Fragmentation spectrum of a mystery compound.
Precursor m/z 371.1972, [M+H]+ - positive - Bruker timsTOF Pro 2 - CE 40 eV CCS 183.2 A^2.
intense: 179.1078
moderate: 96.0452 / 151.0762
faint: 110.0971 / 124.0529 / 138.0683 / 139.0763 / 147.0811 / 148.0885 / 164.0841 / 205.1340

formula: C21H26N2O4
smiles: COc1ccc(C(C)(C)C(=O)N2CCC(Oc3cccnc3)C2)cc1OC
